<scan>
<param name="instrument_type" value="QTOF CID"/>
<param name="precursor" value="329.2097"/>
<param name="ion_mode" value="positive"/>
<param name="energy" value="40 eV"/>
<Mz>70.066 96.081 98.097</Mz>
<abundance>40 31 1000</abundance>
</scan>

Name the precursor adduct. [M+H]+
Neutral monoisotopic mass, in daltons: 328.2012
Formulas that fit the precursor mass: C17H24N6O (+3.9 ppm), C17H32N2S2 (+5.3 ppm), C19H33ClS (+10.0 ppm); 24 CHNOPSFCl formulas within 10 ppm
Which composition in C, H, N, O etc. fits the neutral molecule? C17H24N6O
Identity: 8-[4-(1-methylpiperidin-3-yl)piperazin-1-yl]-3H,4H-pyrido[3,4-d]pyrimidin-4-one
What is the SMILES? CN1CCCC(N2CCN(c3nccc4c(=O)[nH]cnc34)CC2)C1
